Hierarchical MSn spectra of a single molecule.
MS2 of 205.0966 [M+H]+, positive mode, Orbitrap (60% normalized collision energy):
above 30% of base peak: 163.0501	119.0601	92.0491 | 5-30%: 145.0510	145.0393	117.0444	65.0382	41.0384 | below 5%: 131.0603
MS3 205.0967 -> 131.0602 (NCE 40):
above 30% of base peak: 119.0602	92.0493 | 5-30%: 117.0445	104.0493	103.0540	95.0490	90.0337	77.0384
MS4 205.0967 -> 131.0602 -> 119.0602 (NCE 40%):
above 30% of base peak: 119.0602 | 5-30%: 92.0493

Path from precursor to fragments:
C11H13N2O2+ -(C3H6O2)-> C8H7N2+ -(C)-> C7H7N2+
Q: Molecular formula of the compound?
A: C11H12N2O2
Q: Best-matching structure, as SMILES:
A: CC(C)n1cnc2cc(C(=O)O)ccc21
